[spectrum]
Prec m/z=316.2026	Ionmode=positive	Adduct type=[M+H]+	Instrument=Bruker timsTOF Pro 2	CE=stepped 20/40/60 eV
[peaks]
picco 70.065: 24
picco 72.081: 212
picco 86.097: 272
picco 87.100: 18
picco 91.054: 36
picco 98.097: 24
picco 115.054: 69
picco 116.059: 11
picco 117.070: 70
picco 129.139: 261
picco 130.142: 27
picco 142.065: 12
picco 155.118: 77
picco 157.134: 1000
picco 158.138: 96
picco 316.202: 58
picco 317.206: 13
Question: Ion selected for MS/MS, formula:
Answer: C18H26N3O2+
Question: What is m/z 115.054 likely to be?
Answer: C9H7+
Question: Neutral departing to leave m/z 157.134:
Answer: C10H9NO
Question: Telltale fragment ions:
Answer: 91.054 = benzyl/tropylium
Question: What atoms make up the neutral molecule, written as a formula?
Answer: C18H25N3O2
Question: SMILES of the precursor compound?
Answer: CCCN1CCCN(C(=O)NCC2Cc3ccccc32)CC1=O
Question: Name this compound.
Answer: N-({bicyclo[4.2.0]octa-1,3,5-trien-7-yl}methyl)-3-oxo-4-propyl-1,4-diazepane-1-carboxamide
